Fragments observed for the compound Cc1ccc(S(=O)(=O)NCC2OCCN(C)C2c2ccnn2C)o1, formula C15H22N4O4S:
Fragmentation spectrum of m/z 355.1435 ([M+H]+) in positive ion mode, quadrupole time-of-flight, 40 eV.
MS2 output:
#m/e  RelativeIntensity
216.0445  15
182.1294  7
144.9959  41
125.0713  100
123.0558  12
112.0761  24
97.0288  14
86.0608  13
Collision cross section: 182.5
